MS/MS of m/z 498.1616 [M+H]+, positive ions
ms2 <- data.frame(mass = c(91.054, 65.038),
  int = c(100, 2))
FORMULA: C26H28ClN3O3S
PRECURSOR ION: C26H29ClN3O3S+
DIAGNOSTIC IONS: 91.054 = benzyl/tropylium
GROUPS: amide, aniline nitrogen, sulfonamide, benzene ring, piperazine, aryl chloride
SMILES: Cc1ccc(Cl)cc1N1CCN(C(=O)c2ccc(N(Cc3ccccc3)S(C)(=O)=O)cc2)CC1
INSTRUMENT: Orbitrap ID-X
COLLISION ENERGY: 60% (normalized)
